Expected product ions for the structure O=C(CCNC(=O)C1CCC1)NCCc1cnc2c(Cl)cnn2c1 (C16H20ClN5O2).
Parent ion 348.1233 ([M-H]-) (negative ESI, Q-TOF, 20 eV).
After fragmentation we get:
# MZ	intensity	annotation
169.0977	1.00	C8H13N2O2-
98.0614	0.14	C5H8NO-
166.0174	0.10	C7H5ClN3-
151.0877	0.06	C8H11N2O-
348.1244	0.03	C16H19ClN5O2-
249.0546	0.03	C11H10ClN4O-
Collision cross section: 186.3
